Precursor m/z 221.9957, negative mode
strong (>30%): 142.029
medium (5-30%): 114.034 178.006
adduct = [M-H]-
neutral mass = 223.0036
formula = C10H6ClNO3
fragments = 178.006 C9H5ClNO-, 142.029 C9H4NO-, 114.034 C8H4N-
class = Quinoline carboxylic acids
name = 7-Chlorokynurenic acid
smiles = O=C(O)c1cc(=O)c2ccc(Cl)cc2[nH]1
instrument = Orbitrap ID-X
collision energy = 60% (normalized)
